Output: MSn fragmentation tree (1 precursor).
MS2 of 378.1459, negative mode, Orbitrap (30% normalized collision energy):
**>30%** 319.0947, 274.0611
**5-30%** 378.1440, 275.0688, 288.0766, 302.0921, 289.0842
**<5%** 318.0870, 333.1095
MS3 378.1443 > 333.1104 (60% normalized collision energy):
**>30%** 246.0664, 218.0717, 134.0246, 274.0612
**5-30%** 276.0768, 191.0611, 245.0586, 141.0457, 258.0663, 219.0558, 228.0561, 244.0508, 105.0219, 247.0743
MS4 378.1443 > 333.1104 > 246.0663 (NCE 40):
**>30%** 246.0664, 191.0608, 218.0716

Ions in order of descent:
C21H20N3O4- -(C2H5O)-> C19H15N3O3- -(C4H7O2)-> C15H8N3O-
ADDUCT	[M-H]-
FORMULA	C21H21N3O4
SMILES	C#Cc1cccc(Nc2ncnc3cc(OCCOC)c(OCCO)cc23)c1
